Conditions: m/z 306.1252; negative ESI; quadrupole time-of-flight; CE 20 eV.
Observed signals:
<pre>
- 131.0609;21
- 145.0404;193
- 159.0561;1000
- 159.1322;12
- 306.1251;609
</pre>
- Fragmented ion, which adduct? [M-H]-
- Any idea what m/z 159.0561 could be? C9H7N2O-
- Loss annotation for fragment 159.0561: C9H9NO
- Top-ranked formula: C18H17N3O2
- Assigned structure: Cc1cccc(C)c1NC(=O)Cn1cnc2ccccc2c1=O
